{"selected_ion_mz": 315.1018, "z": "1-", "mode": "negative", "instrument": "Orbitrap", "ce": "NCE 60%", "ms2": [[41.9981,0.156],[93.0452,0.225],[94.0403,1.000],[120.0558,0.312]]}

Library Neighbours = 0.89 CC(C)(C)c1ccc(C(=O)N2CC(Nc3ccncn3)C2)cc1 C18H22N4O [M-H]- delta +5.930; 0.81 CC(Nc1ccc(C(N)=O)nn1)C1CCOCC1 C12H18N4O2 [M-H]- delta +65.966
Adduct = [M-H]-
Formula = C16H17ClN4O
Diagnostic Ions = 41.9981 = cyanate
Groups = amide; benzene ring; piperidine; pyrimidine; aryl chloride
Smiles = C(=O)(c1ccccc1Cl)N1CCC(Nc2ccncn2)CC1
